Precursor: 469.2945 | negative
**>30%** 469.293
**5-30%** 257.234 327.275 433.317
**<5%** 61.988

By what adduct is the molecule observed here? [M+Cl]-. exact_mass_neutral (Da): 434.3257. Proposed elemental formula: C24H42N4O3. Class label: Carboxylic acids and derivatives / Amino acids, peptides, and analogues. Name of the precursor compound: Philanthotoxin-74. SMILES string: Oc1ccc(CC(NC(=O)CCC)C(=O)NCCCCCCCNCCCCN)cc1. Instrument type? Orbitrap ID-X, MSn scans merged into one pseudo-MS2. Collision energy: stepped or merged NCE 15/20/40/60.
